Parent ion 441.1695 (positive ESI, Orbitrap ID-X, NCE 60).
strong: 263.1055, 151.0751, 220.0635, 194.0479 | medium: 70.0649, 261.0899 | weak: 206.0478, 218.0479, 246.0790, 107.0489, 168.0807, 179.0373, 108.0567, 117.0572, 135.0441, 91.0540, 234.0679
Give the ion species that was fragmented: [M+H]+. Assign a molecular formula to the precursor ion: C23H26ClN4O3+. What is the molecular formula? C23H25ClN4O3. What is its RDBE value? 13. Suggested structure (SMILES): c1(OC)ccc(CC(=O)N2CCN(c3nccn3-c3cccc(Cl)c3)CC2)cc1OC.
